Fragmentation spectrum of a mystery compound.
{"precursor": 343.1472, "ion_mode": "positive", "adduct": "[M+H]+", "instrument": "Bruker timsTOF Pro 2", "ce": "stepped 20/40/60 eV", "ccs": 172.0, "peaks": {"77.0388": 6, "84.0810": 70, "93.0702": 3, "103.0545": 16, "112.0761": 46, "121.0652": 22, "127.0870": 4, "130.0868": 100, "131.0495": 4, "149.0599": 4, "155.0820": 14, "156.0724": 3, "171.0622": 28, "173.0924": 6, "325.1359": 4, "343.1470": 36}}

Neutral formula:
C16H20F2N2O4
Best-matching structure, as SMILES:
CC(NC(=O)N1CCCC(C(=O)O)C1)c1cccc(OC(F)F)c1
